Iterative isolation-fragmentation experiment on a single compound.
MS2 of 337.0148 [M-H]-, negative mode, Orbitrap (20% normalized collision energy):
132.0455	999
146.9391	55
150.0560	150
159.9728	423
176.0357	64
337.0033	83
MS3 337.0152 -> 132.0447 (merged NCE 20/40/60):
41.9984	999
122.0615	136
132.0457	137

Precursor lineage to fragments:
C15H11Cl2N2O3- -(C7H5Cl2NO2)-> C8H6NO-
Question: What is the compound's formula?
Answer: C15H12Cl2N2O3
Question: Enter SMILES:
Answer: O=C(O)Cc1ccc(NC(=O)Nc2ccc(Cl)cc2Cl)cc1
